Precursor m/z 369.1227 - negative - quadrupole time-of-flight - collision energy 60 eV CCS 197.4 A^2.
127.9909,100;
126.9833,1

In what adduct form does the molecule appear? [M-H]-. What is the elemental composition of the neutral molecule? C17H23ClN2O5. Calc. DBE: 7. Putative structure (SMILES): CC(C)Oc1ncc(C(=O)N(CCC(=O)O)C2CCOCC2)cc1Cl.
